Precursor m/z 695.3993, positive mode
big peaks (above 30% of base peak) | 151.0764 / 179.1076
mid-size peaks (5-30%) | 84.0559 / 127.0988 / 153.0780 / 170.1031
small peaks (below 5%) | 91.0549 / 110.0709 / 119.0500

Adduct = [2M+H]+
Formula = C17H25N5O3
Fragments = 179.1076 C11H15O2+; 170.1031 C6H12N5O+; 153.0780 C6H9N4O+; 151.0764 C9H11O2+; 127.0988 C5H11N4+; 119.0500 C8H7O+; 84.0559 C3H6N3+
Smiles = CCOc1ccc(C(C)NC(=O)NC(C)c2nncn2C)cc1OC
Instrument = Bruker timsTOF Pro 2
Collision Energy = 60 eV
Ccs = 252.7
